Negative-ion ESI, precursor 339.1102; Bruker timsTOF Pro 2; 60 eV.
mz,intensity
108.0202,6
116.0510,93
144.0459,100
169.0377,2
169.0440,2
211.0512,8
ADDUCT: [M-H]-
CANDIDATE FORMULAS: C17H16N4O4 (+0.9 ppm), C20H15F3N2 (-3.7 ppm), C9H21Cl2F3N6 (+5.3 ppm), C14H22F2O5S (+5.5 ppm), C17H19ClF2N2O (+6.1 ppm); 74 CHNOPSFCl formulas within 10 ppm
FORMULA: C17H16N4O4
GROUPS: carboxylic acid; amide; benzene ring; pyridine; pyrazole
SMILES: c1c(NC(=O)c2cc(O)nc3ccccc23)cnn1C(C)(C)C(=O)O
NAME: 2-[4-(2-hydroxyquinoline-4-amido)-1H-pyrazol-1-yl]-2-methylpropanoic acid
